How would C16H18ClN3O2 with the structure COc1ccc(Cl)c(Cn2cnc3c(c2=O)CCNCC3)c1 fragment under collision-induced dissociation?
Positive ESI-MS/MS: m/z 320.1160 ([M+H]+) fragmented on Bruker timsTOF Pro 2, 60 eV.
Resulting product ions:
89.039	355 C7H5+
91.055	403 C7H7+
99.000	203 C5H4Cl+
105.034	143 C7H5O+
112.008	289 C6H5Cl+
125.016	999 C7H6Cl+
140.003	107
155.026	686 C8H8ClO+
CCS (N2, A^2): 183.3
